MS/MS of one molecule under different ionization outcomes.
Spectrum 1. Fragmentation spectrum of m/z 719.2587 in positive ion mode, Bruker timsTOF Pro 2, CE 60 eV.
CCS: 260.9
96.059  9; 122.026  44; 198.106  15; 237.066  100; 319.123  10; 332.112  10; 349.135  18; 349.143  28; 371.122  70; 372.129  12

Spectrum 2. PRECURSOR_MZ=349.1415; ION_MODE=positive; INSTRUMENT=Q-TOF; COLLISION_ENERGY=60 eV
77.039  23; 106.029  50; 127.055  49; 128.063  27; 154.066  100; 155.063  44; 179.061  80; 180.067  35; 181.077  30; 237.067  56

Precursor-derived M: 348.1347 from 719.2587 as [2M+Na]+; 348.1342 from 349.1415 as [M+H]+.
Q: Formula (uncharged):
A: C18H16N6O2
Q: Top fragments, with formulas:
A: from the [2M+Na]+ precursor, 237.066 C14H9N2O2+
Q: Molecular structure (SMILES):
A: O=C(NCc1nncn1C)c1cc(-c2ccco2)nn1-c1ccccc1
